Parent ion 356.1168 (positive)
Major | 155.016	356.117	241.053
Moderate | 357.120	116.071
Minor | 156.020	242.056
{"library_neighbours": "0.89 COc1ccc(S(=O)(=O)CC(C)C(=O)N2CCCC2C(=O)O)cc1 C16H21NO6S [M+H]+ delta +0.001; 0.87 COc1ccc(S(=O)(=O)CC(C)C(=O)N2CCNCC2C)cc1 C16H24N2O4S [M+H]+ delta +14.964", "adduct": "[M+H]+", "neutral_mass": "355.1090", "candidate_formulas": "C16H21NO6S (+1.6 ppm), C14H23F2NO3S2 (+2.2 ppm), C9H16ClF2N9O2 (+3.3 ppm), C9H21F3N3O6P (-7.0 ppm); 84 CHNOPSFCl formulas within 10 ppm", "formula": "C16H21NO6S", "rdbe": "7", "smiles": "COc1ccc(S(=O)(=O)CC(C)C(=O)N2CCC(C(=O)O)C2)cc1", "instrument": "Bruker timsTOF Pro 2", "collision_energy": "20 eV", "ccs": "180.9"}
